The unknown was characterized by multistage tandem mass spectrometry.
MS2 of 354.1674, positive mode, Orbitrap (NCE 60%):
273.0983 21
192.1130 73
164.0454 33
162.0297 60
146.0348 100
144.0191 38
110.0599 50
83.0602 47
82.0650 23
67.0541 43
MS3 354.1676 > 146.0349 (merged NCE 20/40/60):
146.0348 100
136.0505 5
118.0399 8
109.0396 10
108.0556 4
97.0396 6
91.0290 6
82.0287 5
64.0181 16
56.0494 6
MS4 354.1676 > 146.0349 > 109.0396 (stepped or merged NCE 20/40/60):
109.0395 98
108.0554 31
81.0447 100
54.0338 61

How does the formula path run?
C17H20N7O2+ -(C10H16N4O)-> C7H4N3O+
1. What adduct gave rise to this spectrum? [M+H]+
2. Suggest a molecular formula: C17H19N7O2
3. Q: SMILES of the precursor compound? Cc1cnn(C2CCCN(C(=O)c3ccnc4c(C(N)=O)cnn34)C2)c1
